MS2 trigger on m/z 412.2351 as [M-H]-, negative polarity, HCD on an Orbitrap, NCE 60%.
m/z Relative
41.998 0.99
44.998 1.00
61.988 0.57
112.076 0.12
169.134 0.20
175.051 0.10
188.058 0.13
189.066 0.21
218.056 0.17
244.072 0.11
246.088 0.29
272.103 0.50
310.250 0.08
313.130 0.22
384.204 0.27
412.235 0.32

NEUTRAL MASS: 413.2427
FORMULA: C22H31N5O3
PRECURSOR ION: C22H30N5O3-
FRAGMENTS: 384.204 C20H26N5O3-; 313.130 C16H17N4O3-; 272.103 C14H14N3O3-; 246.088 C12H12N3O3-; 218.056 C10H8N3O3-; 189.066 C10H9N2O2-; 169.134 C9H17N2O-; 41.998 CNO-
DIAGNOSTIC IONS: 41.998 = cyanate
SMILES: c1(=O)[nH]c2cc(C(=O)N(C)C3CCN(C4CCN(C)CC4)C3)ccc2c(=O)n1CC
